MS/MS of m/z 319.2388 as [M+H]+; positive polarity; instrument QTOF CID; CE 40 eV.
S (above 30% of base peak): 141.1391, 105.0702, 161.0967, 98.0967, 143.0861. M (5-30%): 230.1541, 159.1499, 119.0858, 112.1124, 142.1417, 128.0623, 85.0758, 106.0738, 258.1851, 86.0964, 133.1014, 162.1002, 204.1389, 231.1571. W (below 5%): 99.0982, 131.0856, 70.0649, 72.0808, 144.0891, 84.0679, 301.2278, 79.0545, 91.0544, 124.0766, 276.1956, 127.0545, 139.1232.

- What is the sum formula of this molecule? C19H30N2O2
- Which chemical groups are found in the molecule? amide; alcohol; tertiary amine; benzene ring; piperazine
- Annotated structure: C1CN(C(=O)CCCc2ccc(C)cc2)CCN1CC(C)(C)O
